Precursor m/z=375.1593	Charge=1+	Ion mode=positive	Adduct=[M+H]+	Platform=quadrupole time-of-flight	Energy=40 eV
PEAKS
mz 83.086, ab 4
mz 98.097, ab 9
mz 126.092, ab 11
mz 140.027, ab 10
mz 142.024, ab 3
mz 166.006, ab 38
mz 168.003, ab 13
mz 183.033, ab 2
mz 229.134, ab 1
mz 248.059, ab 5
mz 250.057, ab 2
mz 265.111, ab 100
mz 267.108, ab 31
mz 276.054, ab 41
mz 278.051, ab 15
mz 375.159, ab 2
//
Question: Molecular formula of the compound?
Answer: C19H23ClN4O2
Question: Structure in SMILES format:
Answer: CC1CCCCN1C(=O)c1ccc(NCc2noc(C3CC3)n2)cc1Cl
